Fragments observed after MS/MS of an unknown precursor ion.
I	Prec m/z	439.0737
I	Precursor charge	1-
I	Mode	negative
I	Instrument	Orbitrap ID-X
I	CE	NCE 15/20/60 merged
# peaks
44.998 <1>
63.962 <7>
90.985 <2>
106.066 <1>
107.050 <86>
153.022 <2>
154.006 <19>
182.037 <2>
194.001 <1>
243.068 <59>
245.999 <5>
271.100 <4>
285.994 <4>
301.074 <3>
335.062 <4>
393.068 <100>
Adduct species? [M+HCOO]-. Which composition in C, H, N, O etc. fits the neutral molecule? C18H19ClN2O4S. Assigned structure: Cc1cccc(OCC(=O)Nc2ccc(Cl)c(N3CCCS3(=O)=O)c2)c1.
